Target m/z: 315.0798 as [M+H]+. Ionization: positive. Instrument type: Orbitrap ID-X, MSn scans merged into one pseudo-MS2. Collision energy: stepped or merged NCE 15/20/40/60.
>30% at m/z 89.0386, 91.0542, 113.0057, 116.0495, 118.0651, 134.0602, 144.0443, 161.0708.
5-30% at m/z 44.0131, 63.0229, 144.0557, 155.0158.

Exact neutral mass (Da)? 314.0725. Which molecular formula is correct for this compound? C16H14N2O3S. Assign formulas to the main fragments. 161.0708 C9H9N2O+; 155.0158 C7H7O2S+; 144.0443 C9H6NO+; 118.0651 C8H8N+; 116.0495 C8H6N+; 44.0131 CH2NO+. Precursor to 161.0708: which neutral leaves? C7H6O2S. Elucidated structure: O=C(O)CC(NC(=O)c1ccc2cc[nH]c2c1)c1cccs1.
